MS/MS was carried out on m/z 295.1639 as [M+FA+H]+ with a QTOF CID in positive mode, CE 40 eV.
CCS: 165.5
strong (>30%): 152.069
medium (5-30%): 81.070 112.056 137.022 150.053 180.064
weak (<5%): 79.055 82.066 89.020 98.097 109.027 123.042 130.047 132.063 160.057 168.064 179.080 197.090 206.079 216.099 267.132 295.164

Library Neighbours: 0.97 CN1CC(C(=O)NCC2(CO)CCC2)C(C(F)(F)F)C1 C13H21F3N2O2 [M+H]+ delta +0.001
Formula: C14H20N2O2
Fragments: 152.069 C8H10NO2+, 81.070 C6H9+, 79.055 C6H7+
Groups: amide; pyridine
Smiles: CC(C)C1OCCC1CNC(=O)c1ccncc1
Name: N-{[(2R,3R)-2-(propan-2-yl)oxolan-3-yl]methyl}pyridine-4-carboxamide
